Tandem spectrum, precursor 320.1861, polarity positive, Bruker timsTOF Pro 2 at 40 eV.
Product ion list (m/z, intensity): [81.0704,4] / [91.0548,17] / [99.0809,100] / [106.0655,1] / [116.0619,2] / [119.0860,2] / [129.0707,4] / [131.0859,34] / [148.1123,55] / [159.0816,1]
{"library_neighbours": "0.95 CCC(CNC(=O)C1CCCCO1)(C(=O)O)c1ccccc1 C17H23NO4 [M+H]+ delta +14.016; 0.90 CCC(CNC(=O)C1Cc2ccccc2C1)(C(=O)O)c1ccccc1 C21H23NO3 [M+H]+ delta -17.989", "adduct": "[M+H]+", "formula": "C18H25NO4", "smiles": "CCC(CNC(=O)C1OC(C)CC1C)(C(=O)O)c1ccccc1"}
